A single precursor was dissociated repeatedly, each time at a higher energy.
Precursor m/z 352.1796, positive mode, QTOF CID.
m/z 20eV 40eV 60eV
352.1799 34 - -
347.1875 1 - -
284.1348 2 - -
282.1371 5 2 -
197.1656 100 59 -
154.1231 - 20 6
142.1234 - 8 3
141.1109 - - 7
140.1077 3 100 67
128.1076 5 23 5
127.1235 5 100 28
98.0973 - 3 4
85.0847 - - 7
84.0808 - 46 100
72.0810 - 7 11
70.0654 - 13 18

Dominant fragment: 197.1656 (C11H21N2O+) at low energy, 84.0808 (C5H10N+) at high energy.
Ion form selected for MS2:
[M+H]+
Peak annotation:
197.1656 C11H21N2O+, 154.1231 C9H16NO+, 140.1077 C8H14NO+, 128.1076 C7H14NO+, 127.1235 C7H15N2+, 84.0808 C5H10N+, 72.0810 C4H10N+, 70.0654 C4H8N+
Q: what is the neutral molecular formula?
C18H26ClN3O2
Annotation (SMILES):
CCCC(=O)N1CCCN(C(C)C(=O)Nc2ccccc2Cl)CC1
